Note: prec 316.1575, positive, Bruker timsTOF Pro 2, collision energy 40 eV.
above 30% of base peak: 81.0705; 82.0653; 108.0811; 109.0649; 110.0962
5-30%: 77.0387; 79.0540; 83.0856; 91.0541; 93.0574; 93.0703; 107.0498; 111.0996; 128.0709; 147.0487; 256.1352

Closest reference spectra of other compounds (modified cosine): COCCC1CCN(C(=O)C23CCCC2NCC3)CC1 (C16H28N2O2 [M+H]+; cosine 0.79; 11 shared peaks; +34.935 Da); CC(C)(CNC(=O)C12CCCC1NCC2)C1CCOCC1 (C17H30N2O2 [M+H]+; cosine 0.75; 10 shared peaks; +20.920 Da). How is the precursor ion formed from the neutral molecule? [M+H-CH3OH]+. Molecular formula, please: C16H29NO5S. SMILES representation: COC(=O)C1CC12CCN(S(=O)(=O)CC(CC(C)C)OC)CC2.
